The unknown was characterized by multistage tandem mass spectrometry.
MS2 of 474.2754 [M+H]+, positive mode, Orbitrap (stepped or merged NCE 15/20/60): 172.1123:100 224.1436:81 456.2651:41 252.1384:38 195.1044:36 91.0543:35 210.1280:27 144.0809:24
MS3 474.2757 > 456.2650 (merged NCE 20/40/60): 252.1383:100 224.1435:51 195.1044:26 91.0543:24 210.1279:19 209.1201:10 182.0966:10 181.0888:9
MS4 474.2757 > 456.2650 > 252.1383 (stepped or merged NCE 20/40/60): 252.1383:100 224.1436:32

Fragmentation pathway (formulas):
C29H36N3O3+ -(H2O)-> C29H34N3O2+ -(C12H16N2O)-> C17H18NO+
- Which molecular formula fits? C29H35N3O3
- Output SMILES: CCc1cccc2c3c([nH]c12)C(CC)(CC(=O)NCC1CC(=O)N(Cc2ccccc2)C1)OCC3
